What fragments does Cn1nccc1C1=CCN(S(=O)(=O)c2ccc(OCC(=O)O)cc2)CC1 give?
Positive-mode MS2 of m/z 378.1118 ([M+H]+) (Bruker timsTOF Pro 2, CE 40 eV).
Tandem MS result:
          peak_mz RelativeIntensity        assignment
=====================================================
           80.051                 5            C5H6N+
           95.061                 6
          119.061                 6           C7H7N2+
          121.077                22           C7H9N2+
          135.092                63          C8H11N2+
          148.088               100          C8H10N3+
          151.040                 5           C8H7O3+
          162.103                56          C9H12N3+
          167.035                 6
          179.046                 9
          215.002                18          C8H7O5S+
          378.113                39      C17H20N3O5S+
Ion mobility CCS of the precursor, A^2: 189.9
